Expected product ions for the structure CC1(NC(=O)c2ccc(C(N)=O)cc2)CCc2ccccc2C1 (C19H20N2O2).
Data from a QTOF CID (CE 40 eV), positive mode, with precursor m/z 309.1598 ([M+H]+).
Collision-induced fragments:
| m/z | abundance | Annotation |
| ---: | ---: | ---: |
| 145.1016 | 100 | C11H13+ |
| 148.0397 | 87 | C8H6NO2+ |
| 165.0658 | 77 | C8H9N2O2+ |
| 117.0701 | 38 | C9H9+ |
| 122.0604 | 27 | C7H8NO+ |
| 105.0336 | 26 | C7H5O+ |
| 79.0552 | 14 | C6H7+ |
| 120.0443 | 12 | C7H6NO+ |
| 105.0705 | 11 | C8H9+ |
| 103.0181 | 9 | C7H3O+ |
| 143.0864 | 7 | C11H11+ |
| 116.0626 | 6 | C9H8+ |
| 91.0543 | 6 | C7H7+ |
| 130.0783 | 5 | C10H10+ |
| 103.0545 | 4 | C8H7+ |
| 115.0535 | 4 | C9H7+ |
| 128.0616 | 3 | C10H8+ |
| 77.0394 | 3 | C6H5+ |
| 129.0672 | 2 |  |
